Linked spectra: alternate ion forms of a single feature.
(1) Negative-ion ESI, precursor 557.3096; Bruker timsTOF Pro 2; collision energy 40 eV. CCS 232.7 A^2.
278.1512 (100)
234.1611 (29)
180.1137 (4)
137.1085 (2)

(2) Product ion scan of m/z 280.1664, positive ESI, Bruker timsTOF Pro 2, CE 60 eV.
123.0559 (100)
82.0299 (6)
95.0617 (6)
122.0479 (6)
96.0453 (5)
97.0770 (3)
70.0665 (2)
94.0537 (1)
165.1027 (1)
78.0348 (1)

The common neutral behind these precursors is 279.1584 from 557.3096 as [2M-H]-; 279.1591 from 280.1664 as [M+H]+.
{"formula": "C14H21N3O3", "fragments": "from the [M+H]+ precursor, 123.0559 C6H7N2O+, 122.0479 C6H6N2O+, 96.0453 C5H6NO+, 95.0617 C5H7N2+, 82.0299 C4H4NO+", "smiles": "CCCn1nc(C)c(C(=O)N2CCC(C(=O)O)C2)c1C"}
